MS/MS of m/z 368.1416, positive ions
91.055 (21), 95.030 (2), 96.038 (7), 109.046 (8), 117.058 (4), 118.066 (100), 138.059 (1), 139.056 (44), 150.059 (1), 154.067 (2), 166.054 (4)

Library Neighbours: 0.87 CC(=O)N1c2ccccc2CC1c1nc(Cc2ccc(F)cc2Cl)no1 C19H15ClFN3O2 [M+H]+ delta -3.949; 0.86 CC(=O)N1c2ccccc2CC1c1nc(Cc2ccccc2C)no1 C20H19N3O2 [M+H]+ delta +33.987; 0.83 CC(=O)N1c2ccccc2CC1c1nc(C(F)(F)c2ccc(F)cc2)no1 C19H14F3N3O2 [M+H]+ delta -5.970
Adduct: [M+H]+
Neutral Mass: 367.1332
Candidate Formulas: C12H17N9O5 (-2.6 ppm), C20H18FN3O3 (+3.0 ppm), C17H23Cl2N5 (+3.5 ppm); 90 CHNOPSFCl formulas within 10 ppm
Formula: C20H18FN3O3
Smiles: COc1ccc(Cc2noc(C3Cc4ccccc4N3C(C)=O)n2)c(F)c1
Instrument: Bruker timsTOF Pro 2
Collision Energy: 60 eV
Ccs: 183.9
